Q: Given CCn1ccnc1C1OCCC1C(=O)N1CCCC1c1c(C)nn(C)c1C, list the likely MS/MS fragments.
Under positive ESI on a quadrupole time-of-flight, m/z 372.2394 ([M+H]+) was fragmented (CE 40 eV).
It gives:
167.119 / 100
193.098 / 70
149.108 / 19
163.124 / 18
137.108 / 18
125.072 / 10
121.077 / 8
136.100 / 6
206.130 / 5
175.087 / 4
147.093 / 3
123.056 / 3
